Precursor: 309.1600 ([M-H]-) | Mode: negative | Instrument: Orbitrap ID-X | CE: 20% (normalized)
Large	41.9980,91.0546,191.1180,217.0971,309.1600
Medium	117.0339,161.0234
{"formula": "C19H22N2O2", "precursor_ion": "C19H21N2O2-", "smiles": "O=C(Cc1ccccc1)NCCCNC(=O)Cc1ccccc1"}
